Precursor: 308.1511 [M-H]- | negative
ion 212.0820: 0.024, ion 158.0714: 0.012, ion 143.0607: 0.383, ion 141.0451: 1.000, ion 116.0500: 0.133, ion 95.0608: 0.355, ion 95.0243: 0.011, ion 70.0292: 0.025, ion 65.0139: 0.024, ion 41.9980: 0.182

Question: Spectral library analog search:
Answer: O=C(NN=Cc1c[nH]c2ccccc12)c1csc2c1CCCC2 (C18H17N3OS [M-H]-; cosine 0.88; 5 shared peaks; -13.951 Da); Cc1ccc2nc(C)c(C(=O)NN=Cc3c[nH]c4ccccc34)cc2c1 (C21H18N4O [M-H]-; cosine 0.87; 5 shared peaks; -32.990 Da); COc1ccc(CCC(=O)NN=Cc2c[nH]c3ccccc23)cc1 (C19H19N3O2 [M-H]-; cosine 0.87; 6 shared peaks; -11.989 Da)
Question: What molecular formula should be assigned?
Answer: C17H19N5O
Question: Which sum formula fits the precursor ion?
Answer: C17H18N5O-
Question: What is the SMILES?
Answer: Cc1cc(C)n(CCC(=O)NN=Cc2c[nH]c3ccccc23)n1
Question: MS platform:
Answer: Orbitrap ID-X
Question: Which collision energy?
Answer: NCE 60%
